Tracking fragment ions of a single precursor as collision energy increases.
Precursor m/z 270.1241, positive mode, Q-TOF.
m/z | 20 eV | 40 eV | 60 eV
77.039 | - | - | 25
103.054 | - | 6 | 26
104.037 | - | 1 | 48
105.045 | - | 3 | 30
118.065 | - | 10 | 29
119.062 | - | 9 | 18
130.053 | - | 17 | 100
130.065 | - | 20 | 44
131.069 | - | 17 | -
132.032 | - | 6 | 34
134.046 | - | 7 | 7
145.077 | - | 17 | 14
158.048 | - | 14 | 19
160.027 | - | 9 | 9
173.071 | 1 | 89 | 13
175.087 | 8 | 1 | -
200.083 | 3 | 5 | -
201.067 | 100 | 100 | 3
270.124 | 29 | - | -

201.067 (C11H9N2O2+) is most intense at low collision energy but is overtaken by 130.053 (C8H6N2+) at high collision energy.
Adduct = [M+H]+
Fragments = 201.067 C11H9N2O2+, 173.071 C10H9N2O+, 158.048 C9H6N2O+, 145.077 C9H9N2+, 132.032 C7H4N2O+, 130.053 C8H6N2+, 119.062 C7H7N2+, 105.045 C6H5N2+
Formula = C15H15N3O2
Smiles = C1CC1n1c(=O)[nH]c2ccc(C(=O)NCC#CC)cc21
